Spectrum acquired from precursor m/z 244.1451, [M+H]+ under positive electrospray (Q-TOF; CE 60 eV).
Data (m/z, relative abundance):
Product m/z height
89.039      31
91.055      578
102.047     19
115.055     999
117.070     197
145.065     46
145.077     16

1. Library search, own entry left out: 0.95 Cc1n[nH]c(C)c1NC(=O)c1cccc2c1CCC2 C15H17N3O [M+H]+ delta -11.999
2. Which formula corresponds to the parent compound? C14H17N3O
3. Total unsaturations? 8
4. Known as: 3-[5-(2,3-dihydro-1H-inden-5-yl)-1,2,4-oxadiazol-3-yl]propan-1-amine
5. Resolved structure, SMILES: NCCCc1noc(-c2ccc3c(c2)CCC3)n1
